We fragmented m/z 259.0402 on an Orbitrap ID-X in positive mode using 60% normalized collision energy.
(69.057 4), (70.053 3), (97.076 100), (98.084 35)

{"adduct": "[M+H]+", "formula": "C11H12Cl2N2O", "groups": "benzene ring, aryl chloride", "smiles": "c1(Cl)cccc(Cl)c1OC(C)C1=NCCN1", "name": "Lofexidine"}
